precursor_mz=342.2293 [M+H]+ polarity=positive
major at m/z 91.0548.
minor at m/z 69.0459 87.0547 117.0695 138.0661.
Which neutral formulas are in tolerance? C11H29ClFN9 (+0.5 ppm), C19H27N5O (+1.4 ppm), C16H31N5OS (-8.5 ppm); 19 CHNOPSFCl formulas within 10 ppm. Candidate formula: C19H27N5O. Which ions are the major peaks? 91.0548 C7H7+. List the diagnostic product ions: 91.0548 = benzyl/tropylium. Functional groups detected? tertiary amine, urea, benzene ring, piperidine, imidazole. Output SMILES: C(=O)(NCCn1ccnc1)NC1CCN(Cc2ccccc2)C(C)C1. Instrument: Bruker timsTOF Pro 2. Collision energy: 60 eV. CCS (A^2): 176.8.
